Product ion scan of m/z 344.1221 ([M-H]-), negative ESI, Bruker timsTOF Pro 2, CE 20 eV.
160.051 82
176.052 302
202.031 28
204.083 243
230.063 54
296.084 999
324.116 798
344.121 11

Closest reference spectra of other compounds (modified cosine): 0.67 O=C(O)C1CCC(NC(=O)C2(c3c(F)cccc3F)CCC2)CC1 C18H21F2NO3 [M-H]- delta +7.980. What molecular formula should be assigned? C18H17F2N3O2. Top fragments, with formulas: 324.116 C18H15FN3O2-, 296.084 C16H11FN3O2-, 204.083 C12H11FNO-. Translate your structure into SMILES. O=C(CNC(=O)C1(c2ccc(F)cc2F)CCC1)Nc1cccnc1.
